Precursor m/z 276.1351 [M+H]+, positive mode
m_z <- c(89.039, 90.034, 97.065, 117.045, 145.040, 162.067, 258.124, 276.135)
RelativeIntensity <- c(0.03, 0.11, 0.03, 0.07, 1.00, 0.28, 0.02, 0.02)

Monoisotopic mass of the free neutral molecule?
275.1270
So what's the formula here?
C14H17N3O3
Identify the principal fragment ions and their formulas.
162.067 C8H8N3O+; 145.040 C8H5N2O+; 117.045 C7H5N2+; 90.034 C6H4N+
Structural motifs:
amide, alcohol, benzene ring, pyrazole
Tentative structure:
C(O)C1(NC(=O)c2n[nH]c3ccccc23)CCOCC1
Instrument:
Bruker timsTOF Pro 2
CE:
20/40/60 eV combined
